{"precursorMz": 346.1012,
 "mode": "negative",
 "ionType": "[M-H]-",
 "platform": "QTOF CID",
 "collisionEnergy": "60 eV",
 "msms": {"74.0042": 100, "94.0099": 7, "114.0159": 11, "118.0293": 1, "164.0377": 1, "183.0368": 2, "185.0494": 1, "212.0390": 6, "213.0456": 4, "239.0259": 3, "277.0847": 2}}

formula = C17H15F2N3O3
smiles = O=C(Nc1cccc(C(=O)N2CCOCC2)c1)c1ncc(F)cc1F
